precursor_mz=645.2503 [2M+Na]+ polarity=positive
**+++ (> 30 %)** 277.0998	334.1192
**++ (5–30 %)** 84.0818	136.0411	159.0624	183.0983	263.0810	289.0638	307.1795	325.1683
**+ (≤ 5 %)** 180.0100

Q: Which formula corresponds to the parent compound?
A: C14H21N3O3S
Q: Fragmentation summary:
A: 334.1192 C14H21N3NaO3S+, 180.0100 C6H7NNaO2S+, 136.0411 C4H10NO2S+, 84.0818 C5H10N+
Q: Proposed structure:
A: CCNC(=O)N1CCCC(NS(=O)(=O)c2ccccc2)C1
Q: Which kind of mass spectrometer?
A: Bruker timsTOF Pro 2
Q: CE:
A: 60 eV
Q: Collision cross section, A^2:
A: 240.3
